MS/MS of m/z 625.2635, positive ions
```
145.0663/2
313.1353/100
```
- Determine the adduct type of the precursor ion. [2M+H]+
- Formula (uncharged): C18H17FN2O2
- Functional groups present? urea; benzene ring; aryl fluoride
- Structure, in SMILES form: CC12CC(NC(=O)N1Cc1ccccc1F)c1ccccc1O2
- Which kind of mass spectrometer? Bruker timsTOF Pro 2
- Which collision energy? 20 eV
- Collision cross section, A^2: 233.3
